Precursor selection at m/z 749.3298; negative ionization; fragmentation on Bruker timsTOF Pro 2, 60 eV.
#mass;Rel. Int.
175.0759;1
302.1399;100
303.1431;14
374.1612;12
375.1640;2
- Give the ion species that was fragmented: [2M-H]-
- Deduce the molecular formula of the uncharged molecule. C20H25NO6
- Annotated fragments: 374.1612 C20H24NO6-; 302.1399 C17H20NO4-
- Substructure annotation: carboxylic acid; amide; benzene ring
- Suggested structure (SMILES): O=C(O)CCN(C(=O)C1CC1c1ccc2c(c1)OCCO2)C1CCOCC1
